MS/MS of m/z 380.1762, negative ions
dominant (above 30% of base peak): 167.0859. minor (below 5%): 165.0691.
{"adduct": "[M-H]-", "neutral_mass": "381.1841", "candidate_formulas": "C11H26F3N5O6 (-0.1 ppm), C18H33Cl2NO3 (-0.7 ppm), C25H23N3O (-1.7 ppm), C14H26ClF2N7O (-5.4 ppm); 62 CHNOPSFCl formulas within 10 ppm", "formula": "C25H23N3O", "fragments": "167.0859 C13H11-", "smiles": "O=C(NCc1ccc(Cn2cccn2)cc1)C(c1ccccc1)c1ccccc1", "instrument": "Bruker timsTOF Pro 2", "collision_energy": "20 eV", "ccs": "204.3"}
